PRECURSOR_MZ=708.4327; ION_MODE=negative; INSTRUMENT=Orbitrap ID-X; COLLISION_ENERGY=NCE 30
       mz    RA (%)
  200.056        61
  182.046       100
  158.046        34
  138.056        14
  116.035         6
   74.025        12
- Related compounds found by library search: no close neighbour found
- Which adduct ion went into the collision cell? [M-H]-
- Empirical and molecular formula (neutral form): C38H63NO11
- Fragment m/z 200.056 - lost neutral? C30H52O6
- Hydrogen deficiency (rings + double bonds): 8
- Identify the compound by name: Fasciculic acid C
- Suggested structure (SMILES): C(C)(O)(CC(=O)NCC(=O)O)CC(=O)OC1C(O)CC2(C)C3=C(CCC2C1(C)C)C1(C)CCC(C(CO)CCC(O)C(C)(C)O)C1(C)C(O)C3
- Found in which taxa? Hypholoma fasciculare
